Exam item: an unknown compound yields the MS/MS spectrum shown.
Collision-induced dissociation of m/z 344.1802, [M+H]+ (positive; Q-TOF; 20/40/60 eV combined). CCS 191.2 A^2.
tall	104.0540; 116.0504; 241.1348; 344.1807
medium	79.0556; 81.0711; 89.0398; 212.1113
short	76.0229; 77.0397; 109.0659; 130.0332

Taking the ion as [M+H]+, the neutral mass is 344.1802 - 1.0073 = 343.1729 Da.
Taking C19H25N3OS from the 43 candidates at 10 ppm (+3.2 ppm error, RDBE 9).
Reading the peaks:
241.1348 C15H17N2O+, loss of C4H9NS
212.1113 C11H18NOS+, loss of C8H8N2
116.0504 C8H6N+, loss of C11H20N2OS
104.0540 C4H10NS+, loss of C15H16N2O
81.0711 C6H9+, loss of C13H17N3OS
Substructures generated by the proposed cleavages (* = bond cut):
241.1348 *C(=O)C1CCC(NCc2ccc(C#N)cc2)CC1
212.1113 *C1CCC(C(=O)N2CCSCC2)CC1
116.0504 *Cc1ccc(C#N)cc1
104.0540 *N1CCSCC1
Annotation: N#Cc1ccc(CNC2CCC(C(=O)N3CCSCC3)CC2)cc1, C19H25N3OS
